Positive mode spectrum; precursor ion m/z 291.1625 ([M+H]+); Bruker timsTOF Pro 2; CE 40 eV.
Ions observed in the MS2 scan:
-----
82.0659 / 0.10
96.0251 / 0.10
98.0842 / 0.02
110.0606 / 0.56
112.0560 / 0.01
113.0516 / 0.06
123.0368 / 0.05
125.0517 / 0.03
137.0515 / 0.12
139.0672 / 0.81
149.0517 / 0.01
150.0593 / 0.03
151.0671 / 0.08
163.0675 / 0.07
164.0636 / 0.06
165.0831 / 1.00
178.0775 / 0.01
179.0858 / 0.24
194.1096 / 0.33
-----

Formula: C15H19FN4O
Smiles: Cc1nc(CN2CCN(c3ccc(F)cn3)CC2)oc1C
